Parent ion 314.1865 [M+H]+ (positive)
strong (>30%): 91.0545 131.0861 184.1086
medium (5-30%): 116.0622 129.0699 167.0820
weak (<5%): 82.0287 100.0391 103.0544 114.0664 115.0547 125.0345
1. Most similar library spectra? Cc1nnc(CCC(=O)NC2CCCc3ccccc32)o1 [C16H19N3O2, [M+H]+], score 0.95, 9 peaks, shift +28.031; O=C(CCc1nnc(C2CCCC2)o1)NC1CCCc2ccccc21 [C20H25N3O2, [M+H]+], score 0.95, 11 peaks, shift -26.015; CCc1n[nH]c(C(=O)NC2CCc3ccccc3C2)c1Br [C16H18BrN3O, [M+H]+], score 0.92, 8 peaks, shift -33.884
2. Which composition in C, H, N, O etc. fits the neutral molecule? C18H23N3O2
3. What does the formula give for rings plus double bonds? 9
4. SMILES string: CC(C)c1nnc(CCC(=O)NC2CCCc3ccccc32)o1
5. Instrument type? Bruker timsTOF Pro 2
6. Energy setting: stepped 20/40/60 eV
7. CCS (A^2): 184.7
